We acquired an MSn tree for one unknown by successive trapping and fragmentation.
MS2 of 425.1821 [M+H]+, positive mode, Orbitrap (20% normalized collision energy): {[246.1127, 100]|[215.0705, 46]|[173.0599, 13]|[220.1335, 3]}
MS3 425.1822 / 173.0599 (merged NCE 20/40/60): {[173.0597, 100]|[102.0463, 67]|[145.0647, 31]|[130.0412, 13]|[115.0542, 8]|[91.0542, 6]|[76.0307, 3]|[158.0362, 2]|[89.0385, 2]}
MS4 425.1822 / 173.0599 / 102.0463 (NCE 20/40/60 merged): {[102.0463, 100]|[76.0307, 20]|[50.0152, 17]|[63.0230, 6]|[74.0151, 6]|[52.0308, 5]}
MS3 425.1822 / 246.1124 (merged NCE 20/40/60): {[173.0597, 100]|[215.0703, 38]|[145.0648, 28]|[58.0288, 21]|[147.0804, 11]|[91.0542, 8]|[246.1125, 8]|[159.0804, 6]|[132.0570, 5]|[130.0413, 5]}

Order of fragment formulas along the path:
C22H25N4O5+, minus C11H16N4O3 gives C11H9O2+, minus C3H3O2 gives C8H6+
C22H25N4O5+, minus C8H9N3O2 gives C14H16NO3+
1. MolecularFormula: C22H24N4O5
2. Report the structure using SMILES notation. COc1ccc(C2C(C(=O)Nc3cccc(C(=O)NC(N)=O)c3)CCC(=O)N2C)cc1
